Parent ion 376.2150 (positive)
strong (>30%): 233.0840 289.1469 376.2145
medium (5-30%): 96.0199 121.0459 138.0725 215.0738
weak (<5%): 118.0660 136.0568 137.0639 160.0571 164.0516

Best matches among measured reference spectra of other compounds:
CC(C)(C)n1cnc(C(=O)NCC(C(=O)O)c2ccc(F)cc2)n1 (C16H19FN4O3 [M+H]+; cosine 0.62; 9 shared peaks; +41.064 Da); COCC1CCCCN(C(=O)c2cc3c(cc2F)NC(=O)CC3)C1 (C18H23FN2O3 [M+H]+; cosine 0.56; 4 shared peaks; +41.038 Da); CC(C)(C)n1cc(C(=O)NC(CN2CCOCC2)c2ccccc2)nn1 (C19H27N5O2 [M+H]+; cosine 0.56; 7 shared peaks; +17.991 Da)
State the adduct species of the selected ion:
[M+H]+
Enter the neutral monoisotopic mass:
375.2071
Formula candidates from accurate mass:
C10H28F2N9O2P (+1.5 ppm), C19H26FN5O2 (+1.8 ppm), C16H30ClF4N3 (+3.4 ppm), C11H30FN7O4S (+3.5 ppm); 43 CHNOPSFCl formulas within 10 ppm
Top-ranked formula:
C19H26FN5O2
Peak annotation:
289.1469 C15H18FN4O+, 233.0840 C11H10FN4O+, 215.0738 C11H8FN4+, 138.0725 C8H9FN+, 121.0459 C8H6F+
Detected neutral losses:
C4H9NO (morpholine) to 289.1469
Structure, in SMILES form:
CC(C)(C)n1cnc(C(=O)NCC(c2ccc(F)cc2)N2CCOCC2)n1
Name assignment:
1-tert-butyl-N-[2-(4-fluorophenyl)-2-(morpholin-4-yl)ethyl]-1H-1,2,4-triazole-3-carboxamide
Which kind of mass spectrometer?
Bruker timsTOF Pro 2
CE:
stepped 20/40/60 eV
CCS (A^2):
195.8
